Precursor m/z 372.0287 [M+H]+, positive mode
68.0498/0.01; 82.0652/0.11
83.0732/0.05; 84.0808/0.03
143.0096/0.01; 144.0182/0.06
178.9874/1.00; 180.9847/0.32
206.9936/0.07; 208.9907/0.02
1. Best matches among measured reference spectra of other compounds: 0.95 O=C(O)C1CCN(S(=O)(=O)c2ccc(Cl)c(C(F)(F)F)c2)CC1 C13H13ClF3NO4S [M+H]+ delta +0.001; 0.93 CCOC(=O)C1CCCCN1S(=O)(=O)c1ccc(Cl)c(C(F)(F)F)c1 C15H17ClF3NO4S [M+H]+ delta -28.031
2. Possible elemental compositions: C12H5F4N7OS (+0.5 ppm), C11H12F2NO9P (-0.9 ppm), C13H13ClF3NO4S (+2.2 ppm); 162 CHNOPSFCl formulas within 10 ppm
3. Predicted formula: C13H13ClF3NO4S
4. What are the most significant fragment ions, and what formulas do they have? 178.9874 C7H3ClF3+, 144.0182 C7H3F3+, 84.0808 C5H10N+, 83.0732 C5H9N+, 82.0652 C5H8N+
5. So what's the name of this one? 1-[2-chloro-5-(trifluoromethyl)benzenesulfonyl]piperidine-4-carboxylic acid
6. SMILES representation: O=C(O)C1CCN(S(=O)(=O)c2cc(C(F)(F)F)ccc2Cl)CC1
7. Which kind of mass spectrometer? Bruker timsTOF Pro 2
8. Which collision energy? 60 eV
9. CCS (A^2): 170.9
